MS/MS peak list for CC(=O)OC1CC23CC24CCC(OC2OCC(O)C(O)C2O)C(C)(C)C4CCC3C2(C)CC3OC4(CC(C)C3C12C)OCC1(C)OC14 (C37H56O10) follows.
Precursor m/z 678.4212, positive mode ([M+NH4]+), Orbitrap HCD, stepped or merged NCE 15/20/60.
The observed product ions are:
peak_mz	Height	Ion
57.033	16.1	C3H5O+
73.028	31.7	C3H5O2+
81.070	15.6	C6H9+
93.070	18.0	C7H9+
95.085	24.4	C7H11+
105.070	21.1	C8H9+
107.085	20.5	C8H11+
119.085	26.9	C9H11+
121.101	18.1	C9H13+
131.085	18.0	C10H11+
133.101	18.3	C10H13+
145.101	16.3	C11H13+
159.117	16.3	C12H15+
433.311	37.5	C30H41O2+
451.321	100.0	C30H43O3+
469.331	40.4	C30H45O4+
